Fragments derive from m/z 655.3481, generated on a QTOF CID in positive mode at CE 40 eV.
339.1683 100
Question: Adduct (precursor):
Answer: [2M+Na]+
Question: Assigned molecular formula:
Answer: C18H24N2O3
Question: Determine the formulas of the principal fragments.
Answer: 339.1683 C18H24N2NaO3+
